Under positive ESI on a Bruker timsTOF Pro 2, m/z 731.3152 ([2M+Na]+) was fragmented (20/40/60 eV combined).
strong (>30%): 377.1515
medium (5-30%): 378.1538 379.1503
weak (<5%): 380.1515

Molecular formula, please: C17H26N2O4S. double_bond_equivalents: 6.
